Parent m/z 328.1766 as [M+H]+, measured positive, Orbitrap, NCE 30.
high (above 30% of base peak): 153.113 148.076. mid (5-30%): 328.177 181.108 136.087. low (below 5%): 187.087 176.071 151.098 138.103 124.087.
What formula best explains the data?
C17H21N5O2
Structure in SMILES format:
O=C(NCc1nnc2n1CCCC2)C1NCCOc2ccccc21
